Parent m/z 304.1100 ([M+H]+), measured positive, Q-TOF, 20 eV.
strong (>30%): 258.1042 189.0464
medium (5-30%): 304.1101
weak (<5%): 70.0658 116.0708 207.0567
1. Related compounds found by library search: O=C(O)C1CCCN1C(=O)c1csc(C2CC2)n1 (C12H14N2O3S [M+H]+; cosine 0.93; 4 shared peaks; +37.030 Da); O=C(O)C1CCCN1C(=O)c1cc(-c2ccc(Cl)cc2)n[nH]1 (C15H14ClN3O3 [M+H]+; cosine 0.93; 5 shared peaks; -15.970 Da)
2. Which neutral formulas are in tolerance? C9H20Cl2FN5O (-0.6 ppm), C15H14FN3O3 (+2.7 ppm), C8H17N9S2 (-7.0 ppm), C9H23Cl2N5S (-7.9 ppm); 46 CHNOPSFCl formulas within 10 ppm
3. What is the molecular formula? C15H14FN3O3
4. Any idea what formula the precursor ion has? C15H15FN3O3+
5. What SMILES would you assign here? O=C(O)C1CCCN1C(=O)c1cc(-c2ccc(F)cc2)[nH]n1
